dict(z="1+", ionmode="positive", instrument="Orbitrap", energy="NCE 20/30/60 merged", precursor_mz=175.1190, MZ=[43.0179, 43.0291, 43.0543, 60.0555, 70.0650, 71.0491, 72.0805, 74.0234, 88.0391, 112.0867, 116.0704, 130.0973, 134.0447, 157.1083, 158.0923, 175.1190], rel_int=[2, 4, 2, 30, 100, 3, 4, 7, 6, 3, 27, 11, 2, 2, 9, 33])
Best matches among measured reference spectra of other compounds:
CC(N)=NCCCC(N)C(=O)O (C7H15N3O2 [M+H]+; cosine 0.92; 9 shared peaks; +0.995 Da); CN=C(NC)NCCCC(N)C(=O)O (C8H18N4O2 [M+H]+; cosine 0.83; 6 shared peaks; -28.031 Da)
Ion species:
[M+H]+
neutral_monoisotopic_mass:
174.1117
Molecular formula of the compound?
C6H14N4O2
Assigned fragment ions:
158.0923 C6H12N3O2+; 130.0973 C5H12N3O+; 116.0704 C5H10NO2+; 70.0650 C4H8N+; 60.0555 CH6N3+
Total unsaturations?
2
What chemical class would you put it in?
Amino acids, peptides, and analogues
Biosynthetic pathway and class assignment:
Amino acids and Peptides > Small peptides > Aminoacids
Identify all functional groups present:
carboxylic acid, primary amine, guanidine
Which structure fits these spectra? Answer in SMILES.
N(CCCC(N)C(=O)O)=C(N)N
Which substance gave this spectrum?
Arginine
Isolated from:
Caenorhabditis elegans, Streptomyces clavuligerus and 22 more
